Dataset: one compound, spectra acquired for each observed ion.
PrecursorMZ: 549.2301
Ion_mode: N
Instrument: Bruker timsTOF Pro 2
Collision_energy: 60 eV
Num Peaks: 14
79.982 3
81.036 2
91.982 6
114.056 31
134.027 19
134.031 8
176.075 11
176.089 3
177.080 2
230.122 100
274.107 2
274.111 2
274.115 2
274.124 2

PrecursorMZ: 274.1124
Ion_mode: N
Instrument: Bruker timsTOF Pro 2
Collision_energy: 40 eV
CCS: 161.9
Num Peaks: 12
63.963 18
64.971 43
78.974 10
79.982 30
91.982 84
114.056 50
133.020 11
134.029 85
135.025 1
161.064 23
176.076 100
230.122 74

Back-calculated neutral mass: 275.1187 from 549.2301 as [2M-H]-, 275.1197 from 274.1124 as [M-H]-.
1. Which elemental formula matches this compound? C12H21NO4S
2. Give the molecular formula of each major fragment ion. from the [2M-H]- precursor, 230.122 C11H20NO2S-, 176.075 C7H14NO2S-, 134.027 C4H8NO2S-, 114.056 C5H8NO2-, 91.982 CH2NO2S-
3. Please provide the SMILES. O=C(O)C1CCN(S(=O)(=O)CC2CCCCC2)C1
